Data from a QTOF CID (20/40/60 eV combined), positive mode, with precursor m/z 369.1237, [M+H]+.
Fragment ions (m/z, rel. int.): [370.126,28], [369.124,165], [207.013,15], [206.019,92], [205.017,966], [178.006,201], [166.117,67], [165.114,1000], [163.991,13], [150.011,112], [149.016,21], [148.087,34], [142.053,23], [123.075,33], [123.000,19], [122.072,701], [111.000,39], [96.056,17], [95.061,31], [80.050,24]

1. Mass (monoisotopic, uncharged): 368.1152
2. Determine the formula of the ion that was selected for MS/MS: C18H18ClN6O+
3. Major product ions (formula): 205.017 C10H6ClN2O+; 165.114 C8H13N4+; 148.087 C8H10N3+; 122.072 C6H8N3+; 111.000 C6H4Cl+
4. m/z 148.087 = C8H10N3+
5. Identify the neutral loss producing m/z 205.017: C8H12N4
6. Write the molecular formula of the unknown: C18H17ClN6O
7. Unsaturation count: 13
8. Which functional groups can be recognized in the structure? amide, aniline nitrogen, benzene ring, piperazine, pyrazole, pyrimidine, aryl chloride
9. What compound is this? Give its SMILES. O=C(c1c[nH]nc1-c1ccc(Cl)cc1)N1CCN(c2ncccn2)CC1
